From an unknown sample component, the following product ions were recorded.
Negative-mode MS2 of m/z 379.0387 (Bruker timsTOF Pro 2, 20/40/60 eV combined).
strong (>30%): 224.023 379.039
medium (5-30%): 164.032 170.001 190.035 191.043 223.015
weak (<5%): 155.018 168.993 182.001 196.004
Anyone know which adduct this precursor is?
[M-H]-
Which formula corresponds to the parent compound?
C17H14F2N2O2S2
Anyone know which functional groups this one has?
sulfonamide, benzene ring, thiazole, aryl fluoride
In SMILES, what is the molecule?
C(c1ccccc1)S(=O)(=O)Nc1ncc(Cc2ccc(F)c(F)c2)s1
